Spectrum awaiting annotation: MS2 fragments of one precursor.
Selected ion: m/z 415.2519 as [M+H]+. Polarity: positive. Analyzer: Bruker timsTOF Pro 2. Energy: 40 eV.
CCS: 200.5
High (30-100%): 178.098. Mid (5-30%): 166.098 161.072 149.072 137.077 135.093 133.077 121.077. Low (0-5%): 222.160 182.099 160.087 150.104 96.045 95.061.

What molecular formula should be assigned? C23H31FN4O2. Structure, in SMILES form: Cn1cc(C2C(CNC(=O)C(C)(C)c3cccc(F)c3)CC(=O)N2C(C)(C)C)cn1.
